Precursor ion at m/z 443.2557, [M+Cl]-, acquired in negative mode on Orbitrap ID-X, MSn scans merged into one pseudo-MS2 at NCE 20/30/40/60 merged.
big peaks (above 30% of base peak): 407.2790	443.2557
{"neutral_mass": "408.2876", "formula": "C24H40O5", "fragments": "407.2790 C24H39O5-", "class": "Bile acids, alcohols and derivatives", "smiles": "CC(CCC(=O)O)C1CCC2C3C(O)CC4CC(O)CCC4(C)C3CC(O)C12C", "name": "cholic acid", "reported_from": "Homo sapiens, Caenorhabditis elegans"}
